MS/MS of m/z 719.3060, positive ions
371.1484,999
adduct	[2M+Na]+
formula	C20H20N4O2
fragments	371.1484 C20H20N4NaO2+
instrument	Bruker timsTOF Pro 2
collision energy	stepped 20/40/60 eV
ccs	270.0
